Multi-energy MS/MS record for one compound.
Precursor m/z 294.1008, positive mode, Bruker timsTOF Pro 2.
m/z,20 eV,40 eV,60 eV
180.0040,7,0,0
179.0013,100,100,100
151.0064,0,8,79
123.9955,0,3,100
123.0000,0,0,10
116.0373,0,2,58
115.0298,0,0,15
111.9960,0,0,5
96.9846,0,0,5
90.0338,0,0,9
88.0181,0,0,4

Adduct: [M+H]+
Interpreted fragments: 179.0013 C8H4ClN2O+; 151.0064 C7H4ClN2+; 116.0373 C7H4N2+; 115.0298 C7H3N2+
MolecularFormula: C14H16ClN3O2
What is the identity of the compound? 4-chloro-N-[(1s,3s)-3-ethoxycyclobutyl]pyrazolo[1,5-a]pyridine-3-carboxamide
Enter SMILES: CCOC1CC(NC(=O)c2cnn3cccc(Cl)c23)C1
